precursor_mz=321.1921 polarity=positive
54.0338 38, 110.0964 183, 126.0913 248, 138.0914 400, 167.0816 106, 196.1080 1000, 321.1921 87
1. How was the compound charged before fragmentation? [M+H]+
2. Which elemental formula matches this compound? C16H24N4O3
3. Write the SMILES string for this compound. CCN1C(=O)C2CN(Cc3nc(C(C)(C)C)co3)CCN2C1=O
4. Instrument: Orbitrap ID-X
5. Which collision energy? NCE 30
